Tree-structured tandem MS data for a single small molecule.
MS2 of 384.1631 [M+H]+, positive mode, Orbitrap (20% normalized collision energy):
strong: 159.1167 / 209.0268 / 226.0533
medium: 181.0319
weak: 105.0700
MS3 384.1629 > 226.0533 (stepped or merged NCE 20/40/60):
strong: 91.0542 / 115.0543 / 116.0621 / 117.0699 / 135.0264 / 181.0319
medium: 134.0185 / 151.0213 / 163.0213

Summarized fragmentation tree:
C22H26NO3S+ -(C12H14)-> C10H12NO3S+
Q: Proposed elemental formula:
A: C22H25NO3S
Q: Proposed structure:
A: c1ccc2c(c1)C(C(=O)NC1(c3cccc(C)c3)CCCC1)CCS2(=O)=O
